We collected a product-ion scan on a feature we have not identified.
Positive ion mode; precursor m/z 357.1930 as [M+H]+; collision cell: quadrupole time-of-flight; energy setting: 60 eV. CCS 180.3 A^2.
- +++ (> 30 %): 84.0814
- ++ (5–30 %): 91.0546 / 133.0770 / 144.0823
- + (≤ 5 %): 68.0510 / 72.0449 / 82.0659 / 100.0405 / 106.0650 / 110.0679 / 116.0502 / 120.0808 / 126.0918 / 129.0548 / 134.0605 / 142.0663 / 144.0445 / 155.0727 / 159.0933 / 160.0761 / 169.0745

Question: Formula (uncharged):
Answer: C19H24N4O3
Question: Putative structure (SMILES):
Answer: CC(=O)N1CCC(NC(=O)CCc2nc(-c3ccc(C)cc3)no2)CC1
